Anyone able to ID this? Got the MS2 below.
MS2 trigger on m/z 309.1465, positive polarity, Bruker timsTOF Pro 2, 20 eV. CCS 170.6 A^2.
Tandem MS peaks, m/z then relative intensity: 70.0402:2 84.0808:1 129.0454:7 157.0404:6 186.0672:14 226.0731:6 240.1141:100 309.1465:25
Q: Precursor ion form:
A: [M+H]+
Q: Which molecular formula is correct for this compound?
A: C16H16N6O
Q: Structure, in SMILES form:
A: O=C(c1cnc2ccccc2n1)N1CCC(n2cncn2)CC1
